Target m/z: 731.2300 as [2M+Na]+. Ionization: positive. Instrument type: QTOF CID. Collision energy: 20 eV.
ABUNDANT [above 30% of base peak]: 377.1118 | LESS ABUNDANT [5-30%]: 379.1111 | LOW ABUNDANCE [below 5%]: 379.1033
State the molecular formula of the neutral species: C17H20F2N2O2S
The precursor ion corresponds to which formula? C34H40F4N4NaO4S2+
